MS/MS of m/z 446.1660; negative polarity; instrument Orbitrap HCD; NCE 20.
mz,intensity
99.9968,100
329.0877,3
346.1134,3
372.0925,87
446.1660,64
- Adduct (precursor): [M-H]-
- Formulas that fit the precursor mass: C19H28F3N5S2 (-1.2 ppm), C21H26FN5O3S (-1.7 ppm), C21H23F6N3O (-2.8 ppm); 90 CHNOPSFCl formulas within 5 ppm
- Neutral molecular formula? C21H26FN5O3S
- How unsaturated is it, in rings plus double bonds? 11
- Structural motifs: tertiary amine, carbamate, benzene ring, piperidine, thiazole, aryl fluoride
- Inferred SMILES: CC(C)(C)OC(=O)NC1CCN(C(c2cccc(F)c2)c2sc3ncnn3c2O)CC1
